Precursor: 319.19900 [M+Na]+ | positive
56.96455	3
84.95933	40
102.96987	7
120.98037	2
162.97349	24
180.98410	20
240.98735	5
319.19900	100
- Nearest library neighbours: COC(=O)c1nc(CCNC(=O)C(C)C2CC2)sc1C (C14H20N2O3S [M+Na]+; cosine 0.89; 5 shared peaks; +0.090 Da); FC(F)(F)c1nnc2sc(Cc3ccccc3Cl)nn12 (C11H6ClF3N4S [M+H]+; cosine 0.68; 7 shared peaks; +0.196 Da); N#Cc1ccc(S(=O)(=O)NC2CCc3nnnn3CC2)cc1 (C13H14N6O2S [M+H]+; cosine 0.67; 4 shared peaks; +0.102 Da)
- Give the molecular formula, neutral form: C16H28N2O3
- Write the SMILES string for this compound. CC(C)CC1C(=O)NCCCN1C(=O)CCC1CCOC1
- Which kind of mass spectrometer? Orbitrap ID-X
- Which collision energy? merged NCE 20/45/60
